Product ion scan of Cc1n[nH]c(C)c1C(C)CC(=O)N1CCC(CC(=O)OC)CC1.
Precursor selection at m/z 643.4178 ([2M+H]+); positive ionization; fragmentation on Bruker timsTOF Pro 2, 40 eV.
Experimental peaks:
mz,intensity,formula
123.0925,11,C7H11N2+
158.1186,9,C8H16NO2+
322.2133,100,C17H28N3O3+
CCS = 248.1
